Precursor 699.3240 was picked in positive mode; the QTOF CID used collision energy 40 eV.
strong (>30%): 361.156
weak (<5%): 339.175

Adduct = [2M+Na]+
Formula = C17H26N2O3S
Precursor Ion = C34H52N4NaO6S2+
Rdbe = 6
